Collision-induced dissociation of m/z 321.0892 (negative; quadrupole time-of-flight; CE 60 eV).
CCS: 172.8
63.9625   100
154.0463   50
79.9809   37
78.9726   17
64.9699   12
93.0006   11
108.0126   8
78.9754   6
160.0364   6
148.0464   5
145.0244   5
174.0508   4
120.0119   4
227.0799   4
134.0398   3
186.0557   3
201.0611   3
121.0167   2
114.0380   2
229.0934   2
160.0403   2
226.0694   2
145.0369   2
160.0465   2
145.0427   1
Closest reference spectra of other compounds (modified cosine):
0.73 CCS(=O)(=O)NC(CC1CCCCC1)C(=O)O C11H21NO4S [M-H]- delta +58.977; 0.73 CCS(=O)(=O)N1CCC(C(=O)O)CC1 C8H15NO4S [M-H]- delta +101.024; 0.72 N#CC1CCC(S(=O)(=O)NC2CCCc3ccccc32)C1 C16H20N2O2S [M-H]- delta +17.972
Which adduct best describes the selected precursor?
[M-H]-
Formulas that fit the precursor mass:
C13H17F3N2O2S (+0.6 ppm), C9H19N6O3PS (-3.8 ppm), C10H18N4O6S (+5.5 ppm), C13H14F4N2O3 (+7.5 ppm), C15H16ClFN4O (-9.9 ppm); 71 CHNOPSFCl formulas within 10 ppm
Top-ranked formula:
C13H17F3N2O2S
Fragmentation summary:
154.0463 C8H6F2N-, 79.9809 H2NO2S-, 63.9625 O2S-
Annotated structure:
CCS(=O)(=O)NC1CCN(c2ccc(C(F)(F)F)cc2)C1
